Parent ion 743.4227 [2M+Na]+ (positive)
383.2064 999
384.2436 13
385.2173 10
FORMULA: C19H28N4O3
INSTRUMENT: Bruker timsTOF Pro 2
COLLISION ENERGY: 60 eV
CCS: 273.6
